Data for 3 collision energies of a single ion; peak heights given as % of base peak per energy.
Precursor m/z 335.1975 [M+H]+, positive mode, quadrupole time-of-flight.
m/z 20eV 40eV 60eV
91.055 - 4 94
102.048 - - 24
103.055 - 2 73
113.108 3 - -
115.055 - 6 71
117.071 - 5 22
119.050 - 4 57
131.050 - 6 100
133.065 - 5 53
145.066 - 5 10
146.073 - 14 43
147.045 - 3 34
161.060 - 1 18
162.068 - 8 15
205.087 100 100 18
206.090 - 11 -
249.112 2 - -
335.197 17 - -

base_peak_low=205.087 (C12H13O3+); base_peak_high=131.050 (C9H7O+)
fragments	205.087 C12H13O3+; 162.068 C10H10O2+; 161.060 C10H9O2+; 147.045 C9H7O2+; 146.073 C10H10O+; 133.065 C9H9O+; 131.050 C9H7O+; 119.050 C8H7O+
formula	C18H26N2O4
name	2-{4-[3,4-dimethoxy-5-(prop-2-en-1-yl)benzoyl]piperazin-1-yl}ethan-1-ol
smiles	C=CCc1cc(C(=O)N2CCN(CCO)CC2)cc(OC)c1OC
